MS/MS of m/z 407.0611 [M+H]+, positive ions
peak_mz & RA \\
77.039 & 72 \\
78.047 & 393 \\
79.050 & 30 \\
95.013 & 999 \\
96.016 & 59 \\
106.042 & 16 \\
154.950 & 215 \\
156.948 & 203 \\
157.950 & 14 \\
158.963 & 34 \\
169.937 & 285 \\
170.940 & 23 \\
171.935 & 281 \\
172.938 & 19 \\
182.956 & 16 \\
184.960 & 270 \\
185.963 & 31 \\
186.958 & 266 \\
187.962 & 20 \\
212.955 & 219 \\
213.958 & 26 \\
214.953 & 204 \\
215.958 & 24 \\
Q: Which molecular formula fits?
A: C18H19BrN2O4
Q: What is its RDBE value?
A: 10
Q: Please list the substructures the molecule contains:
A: amide; methoxy; benzene ring; piperidine; furan; aryl bromide
Q: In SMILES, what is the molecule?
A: COc1ccc(Br)c(C(=O)NC2CCN(C(=O)c3ccoc3)CC2)c1
Q: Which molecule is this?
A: 2-bromo-N-[1-(furan-3-carbonyl)piperidin-4-yl]-5-methoxybenzamide
Q: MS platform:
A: Bruker timsTOF Pro 2
Q: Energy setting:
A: 60 eV
Q: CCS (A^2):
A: 184.3
